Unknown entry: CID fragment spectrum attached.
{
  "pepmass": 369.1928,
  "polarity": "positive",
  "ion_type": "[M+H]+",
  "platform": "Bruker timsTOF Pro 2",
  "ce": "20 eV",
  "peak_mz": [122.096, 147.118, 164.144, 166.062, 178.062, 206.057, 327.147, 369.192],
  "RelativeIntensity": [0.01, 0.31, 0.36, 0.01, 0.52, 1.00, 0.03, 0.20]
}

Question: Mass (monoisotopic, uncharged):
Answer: 368.1848
Question: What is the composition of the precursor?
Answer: C20H25N4O3+
Question: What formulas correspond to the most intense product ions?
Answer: 206.057 C9H8N3O3+; 178.062 C8H8N3O2+; 164.144 C11H18N+
Question: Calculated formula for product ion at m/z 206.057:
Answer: C9H8N3O3+
Question: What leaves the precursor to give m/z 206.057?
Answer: C11H17N
Question: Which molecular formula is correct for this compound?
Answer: C20H24N4O3
Question: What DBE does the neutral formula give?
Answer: 11
Question: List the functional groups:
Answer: amide; nitrile; benzene ring; pyrimidine
Question: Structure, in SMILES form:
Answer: CCn1cc(C#N)c(=O)n(CC(=O)NCCc2ccc(C(C)C)cc2)c1=O
